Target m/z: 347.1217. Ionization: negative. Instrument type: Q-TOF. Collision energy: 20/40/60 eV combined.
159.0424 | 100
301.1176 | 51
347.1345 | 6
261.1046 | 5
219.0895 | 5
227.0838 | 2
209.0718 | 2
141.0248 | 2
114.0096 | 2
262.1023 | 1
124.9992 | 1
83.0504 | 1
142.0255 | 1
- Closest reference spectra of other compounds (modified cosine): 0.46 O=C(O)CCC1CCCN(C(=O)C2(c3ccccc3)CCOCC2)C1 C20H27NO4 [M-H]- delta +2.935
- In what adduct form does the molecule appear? [M+HCOO]-
- What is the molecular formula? C14H17F3N2O2
- What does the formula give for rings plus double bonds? 6
- Please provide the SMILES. COC1CNCC1NC(=O)Cc1ccccc1C(F)(F)F
